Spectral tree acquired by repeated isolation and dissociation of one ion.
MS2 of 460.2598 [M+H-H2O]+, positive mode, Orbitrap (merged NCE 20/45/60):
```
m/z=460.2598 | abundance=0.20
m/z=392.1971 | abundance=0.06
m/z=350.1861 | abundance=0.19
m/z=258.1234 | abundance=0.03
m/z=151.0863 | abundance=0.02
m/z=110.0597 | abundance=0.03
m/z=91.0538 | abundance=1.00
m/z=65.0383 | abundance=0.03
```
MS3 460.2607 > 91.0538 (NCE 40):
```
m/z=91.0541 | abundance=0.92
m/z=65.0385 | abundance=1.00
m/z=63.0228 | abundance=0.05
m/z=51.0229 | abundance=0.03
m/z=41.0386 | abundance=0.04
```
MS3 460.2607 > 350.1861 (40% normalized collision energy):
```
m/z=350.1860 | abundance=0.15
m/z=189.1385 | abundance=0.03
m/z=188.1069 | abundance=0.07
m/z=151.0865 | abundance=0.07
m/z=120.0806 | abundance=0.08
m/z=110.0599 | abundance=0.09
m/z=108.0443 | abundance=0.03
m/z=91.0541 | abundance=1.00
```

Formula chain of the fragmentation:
C28H34N3O3+ -(C21H27N3O3)-> C7H7+
C28H34N3O3+ -(C7H10O)-> C21H24N3O2+
Assigned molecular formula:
C28H35N3O4
State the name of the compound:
1-ACETYL-N-BENZYL-4-(N-CYCLOPENTYL4-METHOXYBENZAMIDO)PIPERIDINE-4-CARBOXAMIDE
Molecular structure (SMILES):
COc1ccc(C(=O)N(C2CCCC2)C2(C(=O)NCc3ccccc3)CCN(C(C)=O)CC2)cc1
